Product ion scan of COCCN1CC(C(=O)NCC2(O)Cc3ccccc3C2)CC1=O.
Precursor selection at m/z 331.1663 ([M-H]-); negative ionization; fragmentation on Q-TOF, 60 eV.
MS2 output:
strong (>30%): 98.0251
medium (5-30%): 115.0549 105.0711 131.0488 84.0089 162.0939
weak (<5%): 110.0254 70.0289 112.0409 168.0640 124.0399 94.0287 130.0424 108.0448
Collision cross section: 196.1
